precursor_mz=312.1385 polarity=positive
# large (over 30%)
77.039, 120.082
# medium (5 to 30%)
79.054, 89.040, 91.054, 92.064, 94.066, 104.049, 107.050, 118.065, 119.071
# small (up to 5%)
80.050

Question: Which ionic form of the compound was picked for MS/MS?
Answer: [M+H]+
Question: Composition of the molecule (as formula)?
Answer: C14H21N3O3S
Question: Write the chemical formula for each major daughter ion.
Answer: 118.065 C8H8N+, 104.049 C7H6N+, 94.066 C6H8N+, 92.064 C7H8+, 91.054 C7H7+, 89.040 C7H5+, 79.054 C6H7+, 77.039 C6H5+
Question: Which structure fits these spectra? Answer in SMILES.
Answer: c1(CNC(=O)NCC2CCC2)ccc(S(=O)(=O)NC)cc1
Question: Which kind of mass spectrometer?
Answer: Bruker timsTOF Pro 2
Question: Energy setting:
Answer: 60 eV
Question: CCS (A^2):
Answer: 176.0
